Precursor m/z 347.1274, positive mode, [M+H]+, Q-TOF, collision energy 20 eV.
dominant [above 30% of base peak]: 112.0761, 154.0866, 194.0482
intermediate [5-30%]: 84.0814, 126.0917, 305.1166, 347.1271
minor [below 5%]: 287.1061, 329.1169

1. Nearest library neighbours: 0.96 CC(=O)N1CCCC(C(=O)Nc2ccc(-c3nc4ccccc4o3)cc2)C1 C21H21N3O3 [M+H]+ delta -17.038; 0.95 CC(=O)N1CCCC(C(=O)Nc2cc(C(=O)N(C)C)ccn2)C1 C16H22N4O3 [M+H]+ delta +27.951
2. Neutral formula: C17H19ClN4O2
3. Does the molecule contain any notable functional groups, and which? amide; benzene ring; piperidine; pyrazole; aryl chloride
4. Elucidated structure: c1(-n2cccn2)c(Cl)cccc1NC(=O)C1CCCN(C(C)=O)C1
